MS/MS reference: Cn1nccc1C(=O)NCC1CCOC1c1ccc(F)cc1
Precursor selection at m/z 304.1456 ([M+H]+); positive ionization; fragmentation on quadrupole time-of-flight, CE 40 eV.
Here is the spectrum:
83.060 11
95.061 5
109.040 100
138.067 24
146.053 8
161.076 3
Ion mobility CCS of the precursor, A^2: 169.2
